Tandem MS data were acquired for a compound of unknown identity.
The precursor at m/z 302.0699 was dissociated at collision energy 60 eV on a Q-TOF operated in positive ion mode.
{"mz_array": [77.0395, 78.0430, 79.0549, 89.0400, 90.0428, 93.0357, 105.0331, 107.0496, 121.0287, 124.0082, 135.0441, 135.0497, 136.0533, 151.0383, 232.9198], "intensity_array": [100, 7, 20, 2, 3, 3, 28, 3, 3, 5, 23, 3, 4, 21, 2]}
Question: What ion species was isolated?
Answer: [M+H]+
Question: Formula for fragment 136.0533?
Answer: C8H8O2+
Question: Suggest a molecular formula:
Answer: C12H15NO6S
Question: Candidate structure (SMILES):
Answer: Cc1cc2c(cc1S(=O)(=O)N(C)C(C)C(=O)O)OCO2
